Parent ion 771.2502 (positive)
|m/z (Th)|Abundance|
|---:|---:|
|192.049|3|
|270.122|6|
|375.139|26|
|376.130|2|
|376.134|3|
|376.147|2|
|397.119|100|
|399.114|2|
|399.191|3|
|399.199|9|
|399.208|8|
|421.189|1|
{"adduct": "[2M+Na]+", "formula": "C17H16F2N6O2", "rdbe": "12", "smiles": "O=C(CCc1nc(-c2nnc[nH]2)no1)N1CCC(c2c(F)cccc2F)C1", "instrument": "Bruker timsTOF Pro 2", "collision_energy": "20/40/60 eV combined", "ccs": "270.2"}
